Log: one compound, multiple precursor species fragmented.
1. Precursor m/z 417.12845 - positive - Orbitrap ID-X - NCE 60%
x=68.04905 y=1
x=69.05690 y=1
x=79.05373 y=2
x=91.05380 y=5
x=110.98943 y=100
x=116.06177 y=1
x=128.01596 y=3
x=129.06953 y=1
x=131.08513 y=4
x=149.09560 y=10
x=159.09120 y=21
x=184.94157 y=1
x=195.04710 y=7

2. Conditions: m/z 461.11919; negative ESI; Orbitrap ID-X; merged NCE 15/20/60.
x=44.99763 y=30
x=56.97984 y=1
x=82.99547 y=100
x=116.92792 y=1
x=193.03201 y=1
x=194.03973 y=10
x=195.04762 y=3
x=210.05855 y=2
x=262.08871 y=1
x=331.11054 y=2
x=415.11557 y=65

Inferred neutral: 416.1212 from 417.12845 as [M+H]+; 416.1210 from 461.11919 as [M+HCOO]-
So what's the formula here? C21H24N2O3S2. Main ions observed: from the [M+H]+ precursor, 195.04710 C10H11O2S+; 131.08513 C10H11+; 128.01596 C5H6NOS+; 110.98943 C5H3OS+; 91.05380 C7H7+. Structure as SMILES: O=C(NC1CC2CC1CN2S(=O)(=O)c1ccc2c(c1)CCCC2)c1cccs1.
